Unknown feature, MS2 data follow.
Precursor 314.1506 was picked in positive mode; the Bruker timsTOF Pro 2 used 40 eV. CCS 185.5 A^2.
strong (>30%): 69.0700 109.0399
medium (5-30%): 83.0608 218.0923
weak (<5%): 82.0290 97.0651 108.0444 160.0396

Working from [M+H]+: M = 314.1506 - 1.0073 = 313.1433 Da.
Mass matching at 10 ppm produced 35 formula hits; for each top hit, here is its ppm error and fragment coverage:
C10H19N9OS 0.0 ppm, 100%
C17H19N3O3 +2.2 ppm, 100%
C12H20ClN7O +4.9 ppm, 100%
C11H20N7O2P +5.5 ppm, 100%
C10H16FN9O2 +7.1 ppm, 100%
Tied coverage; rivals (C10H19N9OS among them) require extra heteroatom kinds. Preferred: C17H19N3O3, +2.2 ppm, RDBE 10.
Annotated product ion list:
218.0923 C11H12N3O2+, loss of C6H8O
109.0399 C5H5N2O+, loss of C12H15NO2
83.0608 C4H7N2+, loss of C13H13NO3
69.0700 C5H9+, loss of C12H11N3O3
Result: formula C17H19N3O3, SMILES Cn1cc(C(=O)Nc2ccc(OC(=O)C3CCCC3)cc2)cn1
